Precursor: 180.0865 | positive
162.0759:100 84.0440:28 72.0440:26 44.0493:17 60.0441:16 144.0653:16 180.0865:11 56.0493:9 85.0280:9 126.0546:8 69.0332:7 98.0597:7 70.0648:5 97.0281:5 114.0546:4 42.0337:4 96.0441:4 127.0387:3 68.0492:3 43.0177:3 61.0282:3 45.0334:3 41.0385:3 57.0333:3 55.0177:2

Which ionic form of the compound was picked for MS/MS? [M+H]+. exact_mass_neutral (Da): 179.0794. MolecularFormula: C6H13NO5. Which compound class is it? Carbohydrates and carbohydrate conjugates. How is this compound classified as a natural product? Carbohydrates / Aminosugars and aminoglycosides / Aminosugars. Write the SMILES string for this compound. NC(C=O)C(O)C(O)C(O)CO. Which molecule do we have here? 2-Amino-2-deoxymannose. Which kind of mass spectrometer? Orbitrap ID-X. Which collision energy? merged NCE 15/20/60.
